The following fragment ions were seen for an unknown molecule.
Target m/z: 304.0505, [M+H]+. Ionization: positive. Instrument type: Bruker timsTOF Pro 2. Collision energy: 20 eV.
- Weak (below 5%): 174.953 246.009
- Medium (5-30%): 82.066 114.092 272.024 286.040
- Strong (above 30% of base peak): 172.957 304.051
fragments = 286.040 C13H14Cl2NO2+; 172.957 C7H3Cl2O+; 114.092 C6H12NO+
formula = C13H15Cl2NO3
rdbe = 6
smiles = COC1CC(CO)N(C(=O)c2ccc(Cl)cc2Cl)C1
